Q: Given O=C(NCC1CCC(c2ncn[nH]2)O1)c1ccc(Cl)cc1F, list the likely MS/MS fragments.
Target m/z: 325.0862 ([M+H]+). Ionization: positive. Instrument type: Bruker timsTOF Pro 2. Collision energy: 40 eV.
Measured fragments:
(156.986,100) C7H3ClFO+
(152.082,8)
(134.072,24) C7H8N3+
(128.991,4) C6H3ClF+
(124.088,3)
(122.072,3) C6H8N3+
(108.056,7)
(107.061,2) C6H7N2+
(98.036,8)
(96.056,3) C4H6N3+
